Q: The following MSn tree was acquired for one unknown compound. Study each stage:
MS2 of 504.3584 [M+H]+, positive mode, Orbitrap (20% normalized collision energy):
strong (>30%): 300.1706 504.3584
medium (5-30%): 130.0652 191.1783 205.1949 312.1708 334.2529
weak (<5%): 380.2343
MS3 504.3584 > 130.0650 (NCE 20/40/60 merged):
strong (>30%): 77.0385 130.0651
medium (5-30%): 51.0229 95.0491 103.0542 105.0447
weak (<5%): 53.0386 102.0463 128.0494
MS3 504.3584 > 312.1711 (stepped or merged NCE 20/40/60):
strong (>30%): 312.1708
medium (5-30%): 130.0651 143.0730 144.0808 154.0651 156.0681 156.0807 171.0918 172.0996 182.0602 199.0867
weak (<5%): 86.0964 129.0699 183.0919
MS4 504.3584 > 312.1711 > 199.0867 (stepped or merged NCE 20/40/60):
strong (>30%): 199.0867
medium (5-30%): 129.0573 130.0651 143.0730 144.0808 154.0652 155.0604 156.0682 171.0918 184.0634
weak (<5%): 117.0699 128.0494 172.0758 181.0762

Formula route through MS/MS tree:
C32H46N3O2+ -(C23H38N2O2)-> C9H8N+
C32H46N3O2+ -(C14H24)-> C18H22N3O2+ -(C6H11NO)-> C12H11N2O+
State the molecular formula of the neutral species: C32H45N3O2
What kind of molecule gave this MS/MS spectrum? Indoles and derivatives / Pyrroloindoles
Structure, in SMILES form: CC(C)CC1NC(=O)C2CC34CC5C6(C)CCCC(C)(C)C6CCC5(C)N(c5ccccc53)C4N2C1=O
